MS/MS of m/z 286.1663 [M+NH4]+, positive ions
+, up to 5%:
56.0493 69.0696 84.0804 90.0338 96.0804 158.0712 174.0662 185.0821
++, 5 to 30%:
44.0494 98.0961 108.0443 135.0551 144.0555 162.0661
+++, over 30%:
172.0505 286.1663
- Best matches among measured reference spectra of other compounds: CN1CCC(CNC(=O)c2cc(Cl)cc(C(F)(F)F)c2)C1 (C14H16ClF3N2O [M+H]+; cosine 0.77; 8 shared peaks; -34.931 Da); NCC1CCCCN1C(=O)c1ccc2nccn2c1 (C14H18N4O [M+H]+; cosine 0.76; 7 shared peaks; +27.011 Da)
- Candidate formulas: C15H16N4O (+0.2 ppm), C11H21FO6 (+1.0 ppm), C15H24S2 (+2.0 ppm), C7H20N6O3S (+2.7 ppm); 7 CHNOPSFCl formulas within 5 ppm
- Formula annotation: C15H16N4O
- What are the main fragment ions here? 185.0821 C10H9N4+; 135.0551 C7H7N2O+; 108.0443 C6H6NO+
- Molecular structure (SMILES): C1CCC1c1nc(CCn2cnc3ccccc32)no1
- Instrument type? Orbitrap ID-X
- CE: stepped or merged NCE 20/45/60
